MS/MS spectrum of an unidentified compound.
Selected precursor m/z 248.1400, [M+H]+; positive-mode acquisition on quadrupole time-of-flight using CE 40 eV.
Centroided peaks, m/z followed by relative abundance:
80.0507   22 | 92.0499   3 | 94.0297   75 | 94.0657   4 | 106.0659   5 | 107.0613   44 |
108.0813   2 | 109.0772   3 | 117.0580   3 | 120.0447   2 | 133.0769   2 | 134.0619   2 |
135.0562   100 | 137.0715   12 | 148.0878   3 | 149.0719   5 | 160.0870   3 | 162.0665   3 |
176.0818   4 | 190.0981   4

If [M+H]+ is correct, the neutral compound is 248.1400 - 1.0073 = 247.1327 Da.
Accurate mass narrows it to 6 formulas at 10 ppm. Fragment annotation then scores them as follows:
C10H18FN3O3 -2.0 ppm, 11%
C13H17N3O2 +2.6 ppm, 98%
C11H22NO3P -4.1 ppm, 9%
C8H18ClN7 +6.1 ppm, 75%
C8H17F4N3O +7.9 ppm, 11%
Best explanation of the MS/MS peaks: C13H17N3O2 (+2.6 ppm, RDBE 7).
Consistent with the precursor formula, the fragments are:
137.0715 C7H9N2O+, loss of C6H9NO
135.0562 C7H7N2O+, loss of C6H11NO
107.0613 C6H7N2+, loss of C7H11NO2
106.0659 C7H8N+, loss of C6H10N2O2
94.0657 C6H8N+, loss of C7H10N2O2
94.0297 C5H4NO+, loss of C8H14N2O
80.0507 C5H6N+, loss of C8H12N2O2
Fragments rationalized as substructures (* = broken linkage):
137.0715 *C(=O)c1cnc(C)nc1C
135.0562 *C(=O)c1cnc(C)nc1C
107.0613 *c1cnc(C)nc1C
The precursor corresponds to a C13H17N3O2 species with structure c1nc(C)nc(C)c1C(=O)N(C1CC1)C1COC1.
